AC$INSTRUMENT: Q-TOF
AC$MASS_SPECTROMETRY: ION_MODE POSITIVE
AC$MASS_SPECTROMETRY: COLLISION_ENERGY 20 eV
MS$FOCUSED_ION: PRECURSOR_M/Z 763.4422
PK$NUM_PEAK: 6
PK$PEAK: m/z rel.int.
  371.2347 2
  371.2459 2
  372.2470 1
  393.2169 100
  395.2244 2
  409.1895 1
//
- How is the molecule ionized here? [2M+Na]+
- Calculate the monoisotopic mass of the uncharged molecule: 370.2256
- Neutral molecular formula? C22H30N2O3
